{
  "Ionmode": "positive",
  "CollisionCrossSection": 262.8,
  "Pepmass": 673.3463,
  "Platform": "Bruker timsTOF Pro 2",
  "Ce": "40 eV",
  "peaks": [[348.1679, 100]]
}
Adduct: [2M+Na]+
Formula: C19H23N3O2
Precursor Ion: C38H46N6NaO4+
Fragments: 348.1679 C19H23N3NaO2+
